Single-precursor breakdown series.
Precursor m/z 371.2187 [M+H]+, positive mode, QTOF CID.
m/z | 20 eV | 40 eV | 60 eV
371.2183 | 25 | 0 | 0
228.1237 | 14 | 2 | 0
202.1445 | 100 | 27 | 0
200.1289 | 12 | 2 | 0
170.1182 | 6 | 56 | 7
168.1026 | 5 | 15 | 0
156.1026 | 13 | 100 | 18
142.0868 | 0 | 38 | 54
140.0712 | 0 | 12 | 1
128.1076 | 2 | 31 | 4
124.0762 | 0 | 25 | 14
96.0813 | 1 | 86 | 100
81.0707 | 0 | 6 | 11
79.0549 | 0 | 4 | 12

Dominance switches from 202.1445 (C10H20NO3+) to 96.0813 (C6H10N+) across the collision energy range.
Product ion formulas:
228.1237 C11H18NO4+, 202.1445 C10H20NO3+, 200.1289 C10H18NO3+, 170.1182 C9H16NO2+, 168.1026 C9H14NO2+, 156.1026 C8H14NO2+, 142.0868 C7H12NO2+, 140.0712 C7H10NO2+
MolecularFormula:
C18H30N2O6
Translate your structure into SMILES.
CCOC(=O)C1(COC)CCN(C(=O)NC2CCC(C(=O)O)CC2)CC1
